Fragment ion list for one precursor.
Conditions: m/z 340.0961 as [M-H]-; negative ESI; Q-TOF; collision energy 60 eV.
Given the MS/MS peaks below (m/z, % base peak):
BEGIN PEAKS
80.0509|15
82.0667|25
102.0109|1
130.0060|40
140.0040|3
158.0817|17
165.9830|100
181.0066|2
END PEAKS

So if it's [M-H]-, the molecule itself is 340.0961 + 1.0073 = 341.1034 Da.
A 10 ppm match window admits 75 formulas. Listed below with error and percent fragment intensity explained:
C11H17F2N3O7 -0.2 ppm, 100%
C16H20ClNO5 +1.1 ppm, 100%
C15H20NO6P +1.6 ppm, 100%
C16H16N5O2P -2.3 ppm, 100%
C14H19N3O5S -3.4 ppm, 100%
Peak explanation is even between C16H20ClNO5 and C11H17F2N3O7. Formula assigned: C16H20ClNO5 (+1.1 ppm, RDBE 7).
Peak-by-peak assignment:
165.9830 C8H3ClO2-, loss of C8H16NO3
158.0817 C7H12NO3-, loss of C9H7ClO2
82.0667 C5H8N-, loss of C11H11ClO5
80.0509 C5H6N-, loss of C11H13ClO5
Structural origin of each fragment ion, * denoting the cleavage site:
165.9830 *Oc1cccc(Cl)c1CC(*)=O
158.0817 *N1CCCC1(COC)C(=O)O
Conclusion: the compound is C1CCC(COC)(C(=O)O)N1C(=O)Cc1c(Cl)cccc1OC, formula C16H20ClNO5.
